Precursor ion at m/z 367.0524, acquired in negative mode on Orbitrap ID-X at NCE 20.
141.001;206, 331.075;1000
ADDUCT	[M+Cl]-
NEUTRAL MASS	332.0831
CANDIDATE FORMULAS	C16H16N2O4S (-0.2 ppm), C11H19F3N2O2S2 (-3.0 ppm), C13H14F2N2O6 (+3.0 ppm), C17H17FN2S2 (+3.9 ppm); 44 CHNOPSFCl formulas within 5 ppm
FORMULA	C16H16N2O4S
GROUPS	amide; sulfone; benzene ring; pyridine
SMILES	O=C(NOCc1cccnc1)C1CCS(=O)(=O)c2ccccc21
